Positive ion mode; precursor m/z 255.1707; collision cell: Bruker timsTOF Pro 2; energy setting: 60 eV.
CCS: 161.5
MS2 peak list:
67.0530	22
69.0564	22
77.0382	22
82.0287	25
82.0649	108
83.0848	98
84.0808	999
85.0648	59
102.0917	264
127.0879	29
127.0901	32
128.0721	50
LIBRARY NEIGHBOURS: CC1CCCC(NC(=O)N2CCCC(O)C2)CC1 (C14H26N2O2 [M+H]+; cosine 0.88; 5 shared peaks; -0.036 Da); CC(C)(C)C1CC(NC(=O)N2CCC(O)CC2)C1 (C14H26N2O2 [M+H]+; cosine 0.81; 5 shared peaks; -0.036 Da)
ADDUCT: [M+H]+
CANDIDATE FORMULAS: C13H22N2O3 (+1.5 ppm), C8H23ClN6O (+4.9 ppm), C13H25ClF2 (+8.4 ppm), C13H22F4 (-9.2 ppm); 8 CHNOPSFCl formulas within 10 ppm
FORMULA: C13H22N2O3
RDBE: 4
NAME: (1-carbamoylpyrrolidin-2-yl)methyl 2-cyclopentylacetate
SMILES: NC(=O)N1CCCC1COC(=O)CC1CCCC1
